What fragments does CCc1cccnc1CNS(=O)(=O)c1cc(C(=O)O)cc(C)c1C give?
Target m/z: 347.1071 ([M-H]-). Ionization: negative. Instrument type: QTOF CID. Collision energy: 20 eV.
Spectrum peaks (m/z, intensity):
169.033 [3] (C8H9O2S-) / 184.044 [68] (C8H10NO2S-) / 199.054 [9] (C8H11N2O2S-) / 213.022 [22] (C9H9O4S-) / 303.116 [60] (C16H19N2O2S-) / 347.107 [100] (C17H19N2O4S-)
Ion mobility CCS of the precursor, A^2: 195.7
